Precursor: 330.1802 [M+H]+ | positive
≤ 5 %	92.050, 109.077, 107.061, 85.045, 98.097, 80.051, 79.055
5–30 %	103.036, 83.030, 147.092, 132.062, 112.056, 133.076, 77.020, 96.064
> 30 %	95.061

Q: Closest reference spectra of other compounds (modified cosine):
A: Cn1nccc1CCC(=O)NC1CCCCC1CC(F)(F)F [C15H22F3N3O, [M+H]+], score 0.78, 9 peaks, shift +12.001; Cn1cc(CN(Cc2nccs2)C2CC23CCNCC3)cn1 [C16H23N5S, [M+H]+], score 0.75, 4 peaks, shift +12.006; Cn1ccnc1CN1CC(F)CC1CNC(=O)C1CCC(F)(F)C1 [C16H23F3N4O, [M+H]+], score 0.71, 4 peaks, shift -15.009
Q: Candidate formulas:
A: C14H27F3NO2P (-0.7 ppm), C16H22F3N3O (+4.3 ppm), C17H28ClNO3 (-8.7 ppm); 33 CHNOPSFCl formulas within 10 ppm
Q: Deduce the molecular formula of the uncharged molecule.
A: C16H22F3N3O
Q: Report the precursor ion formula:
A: C16H23F3N3O+
Q: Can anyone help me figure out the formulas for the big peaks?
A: 133.076 C8H9N2+; 132.062 C6H8F2N+; 107.061 C6H7N2+; 103.036 C5H5F2+; 77.020 C3H3F2+
Q: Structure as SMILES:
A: Cn1cc(C2CN(C(=O)CC3(C(F)(F)F)CC3)CC2(C)C)cn1
Q: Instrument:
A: Bruker timsTOF Pro 2
Q: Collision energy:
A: 60 eV
